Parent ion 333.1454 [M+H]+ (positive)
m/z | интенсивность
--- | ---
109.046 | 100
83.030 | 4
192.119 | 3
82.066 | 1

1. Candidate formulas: C17H26ClFOS (+1.3 ppm), C15H22F2N2O2S (+3.4 ppm), C20H25ClS (+4.7 ppm); 58 CHNOPSFCl formulas within 10 ppm
2. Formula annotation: C15H22F2N2O2S
3. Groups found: tertiary amine, sulfonamide, benzene ring, piperidine, aryl fluoride
4. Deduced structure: O=S(=O)(CCCF)NC1CCN(Cc2ccc(F)cc2)CC1
5. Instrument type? Bruker timsTOF Pro 2
6. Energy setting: 40 eV
7. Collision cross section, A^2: 173.1
